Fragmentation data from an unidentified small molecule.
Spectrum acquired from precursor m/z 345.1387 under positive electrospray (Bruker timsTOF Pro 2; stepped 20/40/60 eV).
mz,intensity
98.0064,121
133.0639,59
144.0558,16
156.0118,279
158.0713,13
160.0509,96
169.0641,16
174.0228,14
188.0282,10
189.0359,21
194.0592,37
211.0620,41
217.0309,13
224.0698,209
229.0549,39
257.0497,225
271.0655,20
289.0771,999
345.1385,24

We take [M+H]+, so the intact neutral weighs 345.1387 - 1.0073 = 344.1314 Da.
Only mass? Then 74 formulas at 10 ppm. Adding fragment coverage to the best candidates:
C15H14F2N8 +1.4 ppm, 93%
C12H15F3N8O -1.9 ppm, 91%
C17H20N4O2S +2.1 ppm, 99%
C12H21ClN8S +4.6 ppm, 95%
Best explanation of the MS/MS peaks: C17H20N4O2S (+2.1 ppm, RDBE 10).
Peak-by-peak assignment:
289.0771 C13H13N4O2S+, loss of butene (C4H8)
257.0497 C12H9N4OS+, loss of C5H12O
229.0549 C11H9N4S+, loss of C6H12O2
160.0509 C8H6N3O+, loss of C9H15NOS
156.0118 C6H6NO2S+, loss of C11H15N3
98.0064 C4H4NS+, loss of C13H17N3O2
Here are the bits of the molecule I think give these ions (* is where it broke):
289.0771 *n1c(NC(=O)c2csc(COC)n2)nc2ccccc21
257.0497 *Cc1nc(C(=O)Nc2nc3ccccc3n2*)cs1
160.0509 *C(=O)Nc1nc2ccccc2n1*
156.0118 *C(=O)c1csc(COC)n1
Everything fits N-(1-tert-butyl-1H-1,3-benzodiazol-2-yl)-2-(methoxymethyl)-1,3-thiazole-4-carboxamide, C17H20N4O2S, SMILES COCc1nc(C(=O)Nc2nc3ccccc3n2C(C)(C)C)cs1.
